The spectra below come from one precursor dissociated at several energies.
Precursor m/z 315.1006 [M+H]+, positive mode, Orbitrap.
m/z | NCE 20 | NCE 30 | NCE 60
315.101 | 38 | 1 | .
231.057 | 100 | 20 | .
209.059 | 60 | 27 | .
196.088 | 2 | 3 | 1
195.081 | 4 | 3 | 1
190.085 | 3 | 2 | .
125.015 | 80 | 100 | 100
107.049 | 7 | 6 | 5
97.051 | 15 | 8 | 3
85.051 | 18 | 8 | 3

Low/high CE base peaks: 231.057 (C14H12ClO+) / 125.015 (C7H6Cl+).
FRAGMENTS	231.057 C14H12ClO+, 125.015 C7H6Cl+, 97.051 C3H5N4+, 85.051 C2H5N4+
FORMULA	C16H15ClN4O
NAME	N-{2-[(3-chlorobenzyl)oxy]benzyl}-1H-1,2,4-triazol-3-amine
SMILES	Clc1cccc(COc2ccccc2CNc2ncn[nH]2)c1
